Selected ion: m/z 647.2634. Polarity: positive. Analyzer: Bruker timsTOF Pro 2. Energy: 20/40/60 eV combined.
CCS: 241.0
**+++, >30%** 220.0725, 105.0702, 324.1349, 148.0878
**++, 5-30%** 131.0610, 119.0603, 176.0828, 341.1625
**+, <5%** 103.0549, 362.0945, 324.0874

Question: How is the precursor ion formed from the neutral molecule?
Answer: [2M+H]+
Question: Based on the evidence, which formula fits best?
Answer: C18H17N3O3
Question: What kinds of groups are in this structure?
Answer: amide, benzene ring
Question: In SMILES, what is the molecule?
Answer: CC(NC(=O)Cn1c(-c2ccccc2)noc1=O)c1ccccc1
